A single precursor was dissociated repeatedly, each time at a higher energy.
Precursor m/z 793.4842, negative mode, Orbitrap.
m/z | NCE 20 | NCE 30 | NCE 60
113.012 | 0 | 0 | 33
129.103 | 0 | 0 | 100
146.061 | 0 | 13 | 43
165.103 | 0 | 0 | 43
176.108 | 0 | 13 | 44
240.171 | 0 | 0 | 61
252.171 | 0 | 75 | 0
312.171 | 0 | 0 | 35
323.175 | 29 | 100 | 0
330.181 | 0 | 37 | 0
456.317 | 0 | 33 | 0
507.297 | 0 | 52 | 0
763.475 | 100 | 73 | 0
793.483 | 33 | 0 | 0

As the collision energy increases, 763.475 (C42H63N6O7-) gives way to 129.103 (C6H13N2O-) as the dominant ion.
Question: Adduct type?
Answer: [M-H]-
Question: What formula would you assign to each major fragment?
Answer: 763.475 C42H63N6O7-; 507.297 C29H39N4O4-; 456.317 C22H42N5O5-; 330.181 C18H24N3O3-; 323.175 C20H23N2O2-; 312.171 C18H22N3O2-; 252.171 C13H22N3O2-; 240.171 C12H22N3O2-
Question: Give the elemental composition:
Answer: C43H66N6O8
Question: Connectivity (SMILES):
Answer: CCN(CC)CCCCC(NC(=O)C(CC(C)C)NC(=O)C(C)NC(=O)C(Cc1ccccc1)NC(=O)c1ccc(C(C)(C)C)cc1)C(=O)NC(CO)C(=O)OC
